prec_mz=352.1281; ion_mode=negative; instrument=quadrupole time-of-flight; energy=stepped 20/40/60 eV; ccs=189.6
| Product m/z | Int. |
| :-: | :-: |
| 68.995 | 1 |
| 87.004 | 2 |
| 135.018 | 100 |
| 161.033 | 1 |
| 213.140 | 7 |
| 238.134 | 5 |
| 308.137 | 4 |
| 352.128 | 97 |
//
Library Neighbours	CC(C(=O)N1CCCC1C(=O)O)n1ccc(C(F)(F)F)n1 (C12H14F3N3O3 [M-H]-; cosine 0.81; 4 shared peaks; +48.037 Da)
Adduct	[M-H]-
Neutral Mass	353.1351
Formula	C17H18F3N3O2
Fragments	308.137 C16H17F3N3-; 238.134 C15H16N3-; 135.018 C4H2F3N2-
Groups	carboxylic acid, tertiary amine, benzene ring, piperidine, pyrazole, trifluoromethyl
Smiles	O=C(O)c1ccccc1CN1CCC(n2ccc(C(F)(F)F)n2)CC1
Name	2-({4-[3-(trifluoromethyl)-1H-pyrazol-1-yl]piperidin-1-yl}methyl)benzoic acid
